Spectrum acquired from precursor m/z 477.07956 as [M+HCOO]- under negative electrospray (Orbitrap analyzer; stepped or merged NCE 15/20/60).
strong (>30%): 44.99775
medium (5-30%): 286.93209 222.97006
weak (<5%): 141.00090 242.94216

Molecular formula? C19H21BrN4O3. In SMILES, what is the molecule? COc1ccc(N2CC(C(=O)N3CC(Cn4cc(Br)cn4)C3)CC2=O)cc1.
